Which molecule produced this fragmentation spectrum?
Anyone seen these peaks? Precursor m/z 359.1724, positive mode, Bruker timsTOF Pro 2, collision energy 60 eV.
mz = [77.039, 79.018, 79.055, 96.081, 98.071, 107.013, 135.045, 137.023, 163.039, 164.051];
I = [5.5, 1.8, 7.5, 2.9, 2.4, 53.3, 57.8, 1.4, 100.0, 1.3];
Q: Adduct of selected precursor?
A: [M+H]+
Q: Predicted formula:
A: C18H22N4O4
Q: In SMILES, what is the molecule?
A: Cn1cnnc1CC1(O)CCCN(C(=O)c2ccc3c(c2)OCCO3)C1
